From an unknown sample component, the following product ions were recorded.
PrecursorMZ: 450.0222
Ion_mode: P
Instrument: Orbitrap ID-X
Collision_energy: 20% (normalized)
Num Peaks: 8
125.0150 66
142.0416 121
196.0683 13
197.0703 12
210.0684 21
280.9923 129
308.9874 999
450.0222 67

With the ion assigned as [M+H]+, the free molecule has mass 450.0222 - 1.0073 = 449.0149.
Allowing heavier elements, C19H17BrClN3O3 fits at +1.7 ppm (RDBE 12).
Annotated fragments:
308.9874 C12H10BrN2O3+, loss of C7H8ClN
280.9923 C11H10BrN2O2+, loss of C8H8ClNO
142.0416 C7H9ClN+, loss of C12H9BrN2O3
125.0150 C7H6Cl+, loss of C12H12BrN3O3; chlorobenzyl
Match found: C19H17BrClN3O3 / O=C(CCCn1c(=O)[nH]c2ccc(Br)cc2c1=O)NCc1cccc(Cl)c1
